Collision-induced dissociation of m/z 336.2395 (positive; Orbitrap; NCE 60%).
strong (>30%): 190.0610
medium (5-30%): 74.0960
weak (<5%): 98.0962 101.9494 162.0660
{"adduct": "[M+H]+", "formula": "C17H29N5O2", "fragments": "190.0610 C9H8N3O2+; 74.0960 C4H12N+", "smiles": "c1(C)nc(C)c(NC(=O)N(CC)CC)cc1NC(=O)N(CC)CC"}
